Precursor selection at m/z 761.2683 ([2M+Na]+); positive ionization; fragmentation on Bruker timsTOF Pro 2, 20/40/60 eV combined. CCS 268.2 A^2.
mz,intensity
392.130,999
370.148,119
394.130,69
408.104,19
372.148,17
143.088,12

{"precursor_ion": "C42H46N2NaO6S2+", "fragments": "392.130 C21H23NNaO3S+", "formula": "C21H23NO3S", "rdbe": "11", "groups": "amide, sulfone, benzene ring, piperidine", "name": "1-[(1S,8S)-9-azatricyclo[6.2.2.0,2,7]dodeca-2,4,6-trien-9-yl]-2-[3-(ethanesulfonyl)phenyl]ethan-1-one", "smiles": "CCS(=O)(=O)c1cccc(CC(=O)N2CC3CCC2c2ccccc23)c1"}
